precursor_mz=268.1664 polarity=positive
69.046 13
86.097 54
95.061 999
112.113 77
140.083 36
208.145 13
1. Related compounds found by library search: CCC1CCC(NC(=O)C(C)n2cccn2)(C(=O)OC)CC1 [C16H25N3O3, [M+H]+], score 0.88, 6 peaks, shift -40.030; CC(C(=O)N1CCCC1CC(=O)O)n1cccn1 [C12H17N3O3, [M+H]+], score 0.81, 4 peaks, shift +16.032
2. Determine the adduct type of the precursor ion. [M+H]+
3. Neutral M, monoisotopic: 267.1583
4. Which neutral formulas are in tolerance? C10H22FN3O4 (-1.2 ppm), C13H21N3O3 (+3.1 ppm), C12H26ClNO3 (-3.7 ppm), C10H25N3O3S (-9.5 ppm); 11 CHNOPSFCl formulas within 10 ppm
5. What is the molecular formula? C13H21N3O3
6. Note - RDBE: 5
7. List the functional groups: ester; amide; methoxy; pyrazole
8. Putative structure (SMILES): COC(=O)C(NC(=O)C(C)n1cccn1)C(C)(C)C
9. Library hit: methyl 3,3-dimethyl-2-[2-(1H-pyrazol-1-yl)propanamido]butanoate
10. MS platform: Bruker timsTOF Pro 2
11. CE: 40 eV
